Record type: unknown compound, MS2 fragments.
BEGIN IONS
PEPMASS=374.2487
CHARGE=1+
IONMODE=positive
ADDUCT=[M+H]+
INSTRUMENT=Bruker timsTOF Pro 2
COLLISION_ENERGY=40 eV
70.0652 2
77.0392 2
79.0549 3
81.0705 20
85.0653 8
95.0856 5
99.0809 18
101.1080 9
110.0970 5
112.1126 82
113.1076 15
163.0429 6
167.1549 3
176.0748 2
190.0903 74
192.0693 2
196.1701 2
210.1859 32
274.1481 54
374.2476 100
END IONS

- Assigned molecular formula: C18H35N3O3S
- Which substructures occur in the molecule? tertiary amine, sulfonamide, piperidine, piperazine
- Which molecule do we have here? 1-methyl-4-({4-methyl-1-[(oxan-2-yl)methanesulfonyl]piperidin-4-yl}methyl)piperazine
- Deduced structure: CN1CCN(CC2(C)CCN(S(=O)(=O)CC3CCCCO3)CC2)CC1
